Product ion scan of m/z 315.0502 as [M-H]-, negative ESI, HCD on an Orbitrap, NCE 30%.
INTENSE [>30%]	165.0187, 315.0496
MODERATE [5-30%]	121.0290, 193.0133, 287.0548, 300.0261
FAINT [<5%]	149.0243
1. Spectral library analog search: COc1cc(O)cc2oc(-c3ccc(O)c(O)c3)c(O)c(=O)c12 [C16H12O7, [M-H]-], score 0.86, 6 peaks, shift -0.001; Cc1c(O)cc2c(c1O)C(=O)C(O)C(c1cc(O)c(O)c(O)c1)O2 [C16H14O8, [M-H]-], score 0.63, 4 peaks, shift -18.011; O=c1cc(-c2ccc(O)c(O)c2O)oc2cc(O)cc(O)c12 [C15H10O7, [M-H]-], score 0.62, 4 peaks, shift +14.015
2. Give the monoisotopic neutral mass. 316.0583
3. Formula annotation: C16H12O7
4. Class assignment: Phenylpropanoids and polyketides > Flavonoids > Flavones
5. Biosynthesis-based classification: Shikimates and Phenylpropanoids / Flavonoids
6. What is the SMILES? COc1cc(O)c2c(=O)c(O)c(-c3ccc(O)c(O)c3)oc2c1
7. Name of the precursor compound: Rhamnetin
